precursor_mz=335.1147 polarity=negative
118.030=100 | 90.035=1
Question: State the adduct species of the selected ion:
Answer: [M-H]-
Question: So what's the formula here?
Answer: C18H16N4O3
Question: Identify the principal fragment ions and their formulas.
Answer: 118.030 C7H4NO-
Question: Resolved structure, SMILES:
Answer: CCn1cc(NC(=O)c2occc2COc2cccc(C#N)c2)cn1
Question: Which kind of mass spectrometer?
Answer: Bruker timsTOF Pro 2
Question: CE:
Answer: 40 eV
Question: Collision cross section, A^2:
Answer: 194.6
